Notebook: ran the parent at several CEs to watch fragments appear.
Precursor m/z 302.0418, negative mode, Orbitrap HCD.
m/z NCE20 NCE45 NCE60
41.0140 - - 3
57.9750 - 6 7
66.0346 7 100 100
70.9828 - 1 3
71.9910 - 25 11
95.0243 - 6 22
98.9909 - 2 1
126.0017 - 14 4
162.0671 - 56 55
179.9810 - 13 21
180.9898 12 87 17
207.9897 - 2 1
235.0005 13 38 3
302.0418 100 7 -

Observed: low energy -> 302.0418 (C14H12N3OS2-) base peak; high energy -> 66.0346 (C4H4N-) base peak.
Question: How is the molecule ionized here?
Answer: [M-H]-
Question: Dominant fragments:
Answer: 235.0005 C10H7N2OS2-, 180.9898 C7H5N2S2-, 179.9810 C7H4N2S2-, 126.0017 C5H4NOS-, 66.0346 C4H4N-
Question: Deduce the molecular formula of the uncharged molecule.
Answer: C14H13N3OS2
Question: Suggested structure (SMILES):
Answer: c1cccn1CCC(=O)Nc1nc(-c2cccs2)cs1
